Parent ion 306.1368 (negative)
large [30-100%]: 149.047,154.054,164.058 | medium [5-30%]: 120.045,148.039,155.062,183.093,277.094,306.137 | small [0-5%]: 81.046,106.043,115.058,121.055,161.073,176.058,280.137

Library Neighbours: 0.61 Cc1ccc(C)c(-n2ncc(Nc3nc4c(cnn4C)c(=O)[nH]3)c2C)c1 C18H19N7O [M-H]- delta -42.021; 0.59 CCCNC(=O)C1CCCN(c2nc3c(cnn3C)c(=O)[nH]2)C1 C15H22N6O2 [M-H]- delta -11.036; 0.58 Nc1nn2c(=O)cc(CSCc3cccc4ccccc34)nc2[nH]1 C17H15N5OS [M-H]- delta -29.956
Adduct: [M-H]-
Candidate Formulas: C9H19ClFN9 (+1.6 ppm), C17H17N5O (+2.5 ppm), C12H17F4N5 (+6.7 ppm); 24 CHNOPSFCl formulas within 10 ppm
Formula: C17H17N5O
Fragments: 176.058 C7H6N5O-, 164.058 C6H6N5O-, 149.047 C6H5N4O-, 148.039 C6H4N4O-, 115.058 C9H7-
Rdbe: 12
Smiles: Cn1ncc2c(=O)[nH]c(N3Cc4ccccc4C4(CC4)C3)nc21
Instrument: Bruker timsTOF Pro 2
Collision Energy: 40 eV
Ccs: 178.1
